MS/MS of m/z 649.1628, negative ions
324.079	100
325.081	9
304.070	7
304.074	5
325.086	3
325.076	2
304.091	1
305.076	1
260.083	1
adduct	[2M-H]-
formula	C17H12FN3O3
precursor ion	C34H23F2N6O6-
smiles	O=C(O)c1ccc(F)c(NC(=O)c2cccc(-n3cccn3)c2)c1
name	4-fluoro-3-[3-(1H-pyrazol-1-yl)benzamido]benzoic acid
instrument	Bruker timsTOF Pro 2
collision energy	20 eV
ccs	235.4
